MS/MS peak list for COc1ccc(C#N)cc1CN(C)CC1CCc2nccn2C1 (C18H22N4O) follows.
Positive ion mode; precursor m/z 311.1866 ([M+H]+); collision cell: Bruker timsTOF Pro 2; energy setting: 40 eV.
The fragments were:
* moz 116.0499 intensity 23 label C8H6N+
* moz 118.0655 intensity 6 label C8H8N+
* moz 121.0764 intensity 5 label C7H9N2+
* moz 122.0835 intensity 3 label C7H10N2+
* moz 146.0605 intensity 100 label C9H8NO+
* moz 189.1025 intensity 5 label C11H13N2O+
* moz 311.1870 intensity 3 label C18H23N4O+
